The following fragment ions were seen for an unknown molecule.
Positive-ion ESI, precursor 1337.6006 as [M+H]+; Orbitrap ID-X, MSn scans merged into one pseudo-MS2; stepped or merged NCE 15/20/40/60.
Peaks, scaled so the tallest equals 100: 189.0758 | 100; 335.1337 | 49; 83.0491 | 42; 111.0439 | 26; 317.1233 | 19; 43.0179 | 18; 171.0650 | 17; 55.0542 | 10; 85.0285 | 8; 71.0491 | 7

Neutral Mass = 1336.5936
Precursor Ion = C62H97O31+
Fragments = 335.1337 C14H23O9+; 317.1233 C14H21O8+; 189.0758 C8H13O5+; 83.0491 C5H7O+; 43.0179 C2H3O+
Formula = C62H96O31
Rdbe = 15
Class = Prenol lipids / Terpene glycosides
Np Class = Terpenoids; Triterpenoids; Oleanane triterpenoids
Groups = carboxylic acid, ester, alcohol, glycoside
Smiles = CC(=O)OC1C(C)OC(OC(=O)C23CCC(C)(C)CC2C2=CCC4C5(C)CC(O)C(OC6OC(C(=O)O)C(O)C(O)C6O)C(C)(C(=O)O)C5CCC4(C)C2(C)CC3)C(OC2OC(C)C(O)C(OC3OC(CO)C(O)C(O)C3O)C2O)C1OC1OC(CO)C(O)C(O)C1O
Name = Herniariasaponin 3
